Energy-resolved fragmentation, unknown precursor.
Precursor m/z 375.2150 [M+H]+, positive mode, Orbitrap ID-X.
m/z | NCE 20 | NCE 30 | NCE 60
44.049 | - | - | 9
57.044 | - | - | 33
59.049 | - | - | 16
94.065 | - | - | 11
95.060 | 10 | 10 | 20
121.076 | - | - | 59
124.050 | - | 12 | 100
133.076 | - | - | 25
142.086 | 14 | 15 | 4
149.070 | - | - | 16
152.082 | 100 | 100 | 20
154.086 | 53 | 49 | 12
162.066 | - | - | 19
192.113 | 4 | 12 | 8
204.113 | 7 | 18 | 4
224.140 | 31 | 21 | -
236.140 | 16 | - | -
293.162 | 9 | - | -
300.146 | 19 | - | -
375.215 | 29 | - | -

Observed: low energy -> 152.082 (C7H10N3O+) base peak; high energy -> 124.050 (C5H6N3O+) base peak.
1. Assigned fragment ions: 300.146 C15H18N5O2+, 236.140 C12H18N3O2+, 224.140 C11H18N3O2+, 204.113 C11H14N3O+, 192.113 C10H14N3O+, 162.066 C8H8N3O+, 154.086 C8H12NO2+, 152.082 C7H10N3O+
2. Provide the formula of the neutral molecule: C18H26N6O3
3. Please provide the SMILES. CCOc1cc(NCC2CC(=O)N(CCOC)C2c2cnn(C)c2)ncn1
